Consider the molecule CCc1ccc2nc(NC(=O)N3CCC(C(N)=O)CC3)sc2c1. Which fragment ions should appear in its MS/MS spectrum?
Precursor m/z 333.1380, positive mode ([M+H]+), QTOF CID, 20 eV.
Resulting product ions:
m/z 112.076 (I 17) [C6H10NO+]
m/z 129.103 (I 100) [C6H13N2O+]
m/z 205.044 (I 81) [C10H9N2OS+]
m/z 207.042 (I 5)
m/z 333.137 (I 3) [C16H21N4O2S+]
